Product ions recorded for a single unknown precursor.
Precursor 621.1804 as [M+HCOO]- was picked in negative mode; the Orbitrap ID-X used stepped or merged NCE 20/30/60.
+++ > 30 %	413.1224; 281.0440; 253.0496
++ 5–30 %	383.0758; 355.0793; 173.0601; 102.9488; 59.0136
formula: C28H32O13
groups: lactone, alcohol, methoxy, glycoside, benzene ring
name: (-)-beta-Peltatin-5-o-beta-D-glucopyranoside
smiles: COc1cc(C2c3cc4c(c(OC5OC(CO)C(O)C(O)C5O)c3CC3COC(=O)C32)OCO4)cc(OC)c1OC
main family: Berberidaceae
